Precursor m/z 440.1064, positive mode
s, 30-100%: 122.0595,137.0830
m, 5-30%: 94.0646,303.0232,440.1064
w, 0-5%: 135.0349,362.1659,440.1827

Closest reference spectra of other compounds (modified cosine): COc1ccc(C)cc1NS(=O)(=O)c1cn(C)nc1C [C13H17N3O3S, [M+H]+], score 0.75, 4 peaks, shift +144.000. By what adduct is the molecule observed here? [M+H]+. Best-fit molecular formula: C22H18FN3O4S. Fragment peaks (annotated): 303.0232 C14H8FN2O3S+; 137.0830 C8H11NO+; 135.0349 C7H4FN2+; 122.0595 C7H8NO+; 94.0646 C6H8N+. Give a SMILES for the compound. c1(OC)ccc(C)cc1NS(=O)(=O)c1ccccc1-c1nc(-c2ccc(F)cc2)no1. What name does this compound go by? 2-[3-(4-FLUOROPHENYL)-1,2,4-OXADIAZOL-5-YL]-N-(2-METHOXY-5-METHYLPHENYL)BENZENE-1-SULFONAMIDE. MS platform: Orbitrap ID-X. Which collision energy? merged NCE 15/20/60.
